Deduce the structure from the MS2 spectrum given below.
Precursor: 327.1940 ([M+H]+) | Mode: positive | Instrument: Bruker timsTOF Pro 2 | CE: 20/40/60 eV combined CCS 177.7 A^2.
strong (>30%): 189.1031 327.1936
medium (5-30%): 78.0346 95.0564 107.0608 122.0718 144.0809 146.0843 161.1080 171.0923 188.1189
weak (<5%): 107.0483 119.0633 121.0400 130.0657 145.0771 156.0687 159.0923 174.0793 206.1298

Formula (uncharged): C17H22N6O. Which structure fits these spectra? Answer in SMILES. CC1CN(c2ccccn2)CC1C(=O)NC1(c2nnc[nH]2)CCC1.
